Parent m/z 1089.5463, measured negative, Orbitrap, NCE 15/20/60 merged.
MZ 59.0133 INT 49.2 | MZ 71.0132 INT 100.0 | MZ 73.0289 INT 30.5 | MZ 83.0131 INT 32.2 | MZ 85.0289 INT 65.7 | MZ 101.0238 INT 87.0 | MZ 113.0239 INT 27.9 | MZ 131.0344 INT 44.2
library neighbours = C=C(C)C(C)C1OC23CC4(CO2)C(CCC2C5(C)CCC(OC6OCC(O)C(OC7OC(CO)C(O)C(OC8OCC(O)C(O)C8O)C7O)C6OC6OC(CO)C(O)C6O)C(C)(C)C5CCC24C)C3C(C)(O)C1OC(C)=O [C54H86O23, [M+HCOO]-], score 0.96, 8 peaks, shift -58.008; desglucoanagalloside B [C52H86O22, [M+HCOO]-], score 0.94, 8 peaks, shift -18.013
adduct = [M+HCOO]-
formula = C52H84O21
fragments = 131.0344 C5H7O4-; 101.0238 C4H5O3-; 85.0289 C4H5O2-; 71.0132 C3H3O2-; 59.0133 C2H3O2-
diagnostic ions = 113.0239 = hexuronic-acid or hexose ring fragment; 59.0133 = acetate or sugar cross-ring ion
class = Lipids and lipid-like molecules > Prenol lipids
smiles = CC(C)=CC1CC(C)(O)C2C3CCC4C5(C)CCC(OC6OCC(O)C(OC7OC(CO)C(O)C(O)C7OC7OCC(O)C(O)C7O)C6OC6OC(C)C(O)C(O)C6O)C(C)(C)C5CCC4(C)C34COC2(C4)O1
name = Jujuboside B
